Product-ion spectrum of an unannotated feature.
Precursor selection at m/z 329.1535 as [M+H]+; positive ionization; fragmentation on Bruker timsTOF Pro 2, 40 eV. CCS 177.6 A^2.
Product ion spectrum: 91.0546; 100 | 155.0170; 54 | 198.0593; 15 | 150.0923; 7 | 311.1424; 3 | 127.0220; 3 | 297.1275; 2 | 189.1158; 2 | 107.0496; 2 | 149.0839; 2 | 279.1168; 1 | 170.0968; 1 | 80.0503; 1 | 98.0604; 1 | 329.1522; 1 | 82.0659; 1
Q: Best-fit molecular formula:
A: C15H24N2O4S
Q: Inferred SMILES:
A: COC1CC(CO)N(Cc2cccc(S(=O)(=O)N(C)C)c2)C1
